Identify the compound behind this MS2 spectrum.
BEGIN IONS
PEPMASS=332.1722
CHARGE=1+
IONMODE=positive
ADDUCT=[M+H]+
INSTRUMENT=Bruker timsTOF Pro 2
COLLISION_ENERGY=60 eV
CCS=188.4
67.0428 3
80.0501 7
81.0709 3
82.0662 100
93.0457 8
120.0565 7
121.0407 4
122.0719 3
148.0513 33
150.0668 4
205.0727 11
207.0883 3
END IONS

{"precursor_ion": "C16H22N5O3+", "fragments": "205.0727 C9H9N4O2+; 148.0513 C7H6N3O+; 93.0457 C5H5N2+; 82.0662 C5H8N+; 80.0501 C5H6N+", "formula": "C16H21N5O3", "rdbe": "9", "smiles": "Cn1c(=O)c2cc(NC(=O)CCC3CCNC3)cnc2n(C)c1=O", "name": "N-{1,3-dimethyl-2,4-dioxo-1H,2H,3H,4H-pyrido[2,3-d]pyrimidin-6-yl}-3-(pyrrolidin-3-yl)propanamide"}
